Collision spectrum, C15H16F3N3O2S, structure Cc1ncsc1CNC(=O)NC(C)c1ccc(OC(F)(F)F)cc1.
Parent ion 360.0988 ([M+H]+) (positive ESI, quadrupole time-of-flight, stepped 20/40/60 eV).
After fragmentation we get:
(155.0280,100.0) (360.0991,79.8)(C15H17F3N3O2S+) (113.0296,23.4)(C5H7NS+) (112.0218,11.6)(C5H6NS+) (100.0217,7.3)(C4H6NS+) (189.0529,6.9)(C9H8F3O+) (157.0242,5.1) (103.0542,4.8)(C8H7+)
(86.0058,3.1)(C3H4NS+) (102.0374,2.2)
CCS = 174.2
